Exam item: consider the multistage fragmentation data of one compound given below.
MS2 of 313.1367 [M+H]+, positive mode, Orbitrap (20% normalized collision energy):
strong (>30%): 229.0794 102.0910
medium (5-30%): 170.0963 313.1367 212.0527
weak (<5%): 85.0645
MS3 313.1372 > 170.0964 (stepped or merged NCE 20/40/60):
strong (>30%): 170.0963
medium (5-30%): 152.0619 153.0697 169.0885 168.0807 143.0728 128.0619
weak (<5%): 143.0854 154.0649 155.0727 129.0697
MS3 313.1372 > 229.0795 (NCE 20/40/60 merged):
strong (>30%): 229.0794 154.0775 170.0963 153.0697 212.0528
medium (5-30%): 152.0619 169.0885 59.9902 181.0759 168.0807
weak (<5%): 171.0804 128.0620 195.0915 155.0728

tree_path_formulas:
C18H21N2OS+ -(C6H9NOS)-> C12H12N+
C18H21N2OS+ -(C5H8O)-> C13H13N2S+
{"formula": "C18H20N2OS", "name": "N-(1,2-dihydroacenaphthylen-5-ylcarbamothioyl)-3-methylbutanamide", "smiles": "CC(C)CC(=O)NC(=S)Nc1ccc2c3c(cccc13)CC2"}
